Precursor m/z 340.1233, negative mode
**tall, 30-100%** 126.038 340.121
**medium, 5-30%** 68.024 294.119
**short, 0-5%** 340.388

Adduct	[M-H]-
Neutral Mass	341.1310
Formula	C17H19N5OS
Smiles	CCCc1ncc(C(=O)NCc2ccccc2Cn2cncn2)s1
Instrument	Bruker timsTOF Pro 2
Collision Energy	20 eV
Ccs	209.2
